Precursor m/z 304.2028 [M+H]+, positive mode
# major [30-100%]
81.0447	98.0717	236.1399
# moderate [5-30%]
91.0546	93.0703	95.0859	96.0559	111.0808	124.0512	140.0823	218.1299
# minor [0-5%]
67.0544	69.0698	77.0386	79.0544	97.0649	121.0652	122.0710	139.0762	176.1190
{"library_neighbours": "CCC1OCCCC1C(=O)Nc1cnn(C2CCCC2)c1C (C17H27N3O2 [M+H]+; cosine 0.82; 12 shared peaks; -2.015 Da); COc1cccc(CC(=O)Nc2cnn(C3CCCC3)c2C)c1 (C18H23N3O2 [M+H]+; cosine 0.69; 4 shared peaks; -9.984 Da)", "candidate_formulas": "C10H25N9S (+0.5 ppm), C14H26FN3O3 (-1.0 ppm), C17H25N3O2 (+2.8 ppm), C12H25F4N3O (+7.1 ppm), C12H23F2N7 (-9.2 ppm); 11 CHNOPSFCl formulas within 10 ppm", "formula": "C17H25N3O2", "fragments": "236.1399 C12H18N3O2+; 140.0823 C6H10N3O+; 124.0512 C5H6N3O+; 98.0717 C4H8N3+; 96.0559 C4H6N3+; 95.0859 C7H11+; 93.0703 C7H9+; 81.0447 C4H5N2+", "groups": "amide, pyrazole", "smiles": "Cc1c(NC(=O)CC2CC3CCC2O3)cnn1C1CCCC1", "instrument": "Bruker timsTOF Pro 2", "collision_energy": "40 eV", "ccs": "184.1"}
